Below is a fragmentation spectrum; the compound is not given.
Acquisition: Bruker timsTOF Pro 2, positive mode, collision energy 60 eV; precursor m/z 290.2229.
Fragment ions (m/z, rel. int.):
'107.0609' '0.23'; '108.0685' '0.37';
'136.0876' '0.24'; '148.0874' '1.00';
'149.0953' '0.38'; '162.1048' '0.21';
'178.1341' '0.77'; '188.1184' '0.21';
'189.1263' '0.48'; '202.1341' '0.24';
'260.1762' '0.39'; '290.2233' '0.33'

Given [M+H]+, one obtains M = 290.2229 - 1.0073 = 289.2156 Da.
Against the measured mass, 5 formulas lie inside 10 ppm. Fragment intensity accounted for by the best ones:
C17H27N3O +0.7 ppm, 100%
C15H32NO2P -5.0 ppm, 5%
C10H24FN9 +6.1 ppm, 37%
Discriminating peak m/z 162.1048: C17H27N3O explains as C9H12N3+; C10H24FN9 has no candidate.
The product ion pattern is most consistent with C17H27N3O (mass error +0.7 ppm, RDBE 6).
Main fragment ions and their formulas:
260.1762 C15H22N3O+, loss of C2H6
202.1341 C12H16N3+, loss of C5H12O
178.1341 C10H16N3+, loss of C7H12O
148.0874 C8H10N3+, loss of C9H18O
136.0876 C7H10N3+, loss of C10H18O
108.0685 C6H8N2+, loss of C11H20NO
107.0609 C6H7N2+, loss of C11H21NO
Interpreted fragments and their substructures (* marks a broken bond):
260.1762 *CCc1nc(C)cc(N2CCC3(CCCOC3)C2)n1
108.0685 *Cc1nc(*)cc(C)n1
107.0609 *Cc1nc(*)cc(C)n1
This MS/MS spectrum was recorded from n1c(C)cc(N2CCC3(CCCOC3)C2)nc1CCCC, which has the formula C17H27N3O.
